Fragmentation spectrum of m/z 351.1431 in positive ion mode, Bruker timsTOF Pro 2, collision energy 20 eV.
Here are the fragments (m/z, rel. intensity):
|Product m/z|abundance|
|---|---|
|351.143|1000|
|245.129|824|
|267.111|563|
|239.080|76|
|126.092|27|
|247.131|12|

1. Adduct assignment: [M+Na]+
2. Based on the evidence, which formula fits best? C17H20N4O3
3. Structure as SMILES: Cc1noc(C2C(C)OCCN2CCOc2ccccc2C#N)n1
